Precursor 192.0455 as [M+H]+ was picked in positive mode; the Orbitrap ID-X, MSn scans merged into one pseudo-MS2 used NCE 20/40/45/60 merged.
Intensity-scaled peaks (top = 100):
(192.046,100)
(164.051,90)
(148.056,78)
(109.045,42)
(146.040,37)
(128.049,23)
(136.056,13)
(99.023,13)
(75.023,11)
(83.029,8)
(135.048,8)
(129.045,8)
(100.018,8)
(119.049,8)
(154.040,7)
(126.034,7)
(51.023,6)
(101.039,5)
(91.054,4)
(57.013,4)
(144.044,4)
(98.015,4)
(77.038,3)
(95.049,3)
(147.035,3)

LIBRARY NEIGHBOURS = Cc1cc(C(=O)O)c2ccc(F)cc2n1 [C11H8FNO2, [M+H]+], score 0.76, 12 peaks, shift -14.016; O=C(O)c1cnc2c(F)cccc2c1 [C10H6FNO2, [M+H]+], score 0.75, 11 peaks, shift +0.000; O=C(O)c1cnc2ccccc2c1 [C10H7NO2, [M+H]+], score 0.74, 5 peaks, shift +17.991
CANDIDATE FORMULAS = C10H6FNO2 (-0.2 ppm), C5H7ClFN5 (+4.3 ppm)
FORMULA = C10H6FNO2
RDBE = 8
SMILES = O=C(O)c1cnc2ccc(F)cc2c1
